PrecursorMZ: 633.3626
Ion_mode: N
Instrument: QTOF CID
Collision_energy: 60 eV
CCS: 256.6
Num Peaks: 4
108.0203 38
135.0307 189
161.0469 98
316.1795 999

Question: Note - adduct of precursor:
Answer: [2M-H]-
Question: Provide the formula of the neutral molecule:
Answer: C16H23N5O2
Question: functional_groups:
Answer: amide
Question: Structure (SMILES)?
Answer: CC(NC(=O)CC1CCCCC1C)c1nnc2c(=O)[nH]ccn12
Question: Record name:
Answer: 2-(2-methylcyclohexyl)-N-(1-{8-oxo-7H,8H-[1,2,4]triazolo[4,3-a]pyrazin-3-yl}ethyl)acetamide
